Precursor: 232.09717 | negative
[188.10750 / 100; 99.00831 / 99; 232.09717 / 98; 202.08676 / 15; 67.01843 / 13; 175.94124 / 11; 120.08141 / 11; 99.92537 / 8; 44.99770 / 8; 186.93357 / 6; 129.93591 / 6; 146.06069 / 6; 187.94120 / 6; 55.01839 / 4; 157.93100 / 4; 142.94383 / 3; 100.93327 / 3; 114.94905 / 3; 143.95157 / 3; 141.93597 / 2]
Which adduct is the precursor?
[M-H]-
Formulas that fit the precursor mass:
C11H17F2NS (-2.3 ppm), C8H15F4NO2 (+2.4 ppm), C13H15NO3 (-3.2 ppm), C6H12FN7O2 (+3.4 ppm); 6 CHNOPSFCl formulas within 5 ppm
Molecular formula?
C13H15NO3
Main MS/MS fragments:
202.08676 C12H12NO2-; 188.10750 C12H14NO-; 120.08141 C8H10N-; 99.00831 C4H3O3-; 67.01843 C4H3O-
Which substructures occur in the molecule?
carboxylic acid, lactam, benzene ring
Proposed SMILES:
Cc1cccc(N2CC(C(=O)O)CC2=O)c1C
Instrument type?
Orbitrap ID-X
Energy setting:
NCE 20/30/60 merged
